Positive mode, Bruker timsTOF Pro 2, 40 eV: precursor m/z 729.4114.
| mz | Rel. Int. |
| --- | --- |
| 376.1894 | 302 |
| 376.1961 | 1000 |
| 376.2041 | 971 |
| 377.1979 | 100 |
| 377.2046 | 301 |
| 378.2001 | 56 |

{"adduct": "[2M+Na]+", "neutral_mass": "353.2103", "formula": "C21H27N3O2", "precursor_ion": "C42H54N6NaO4+"}
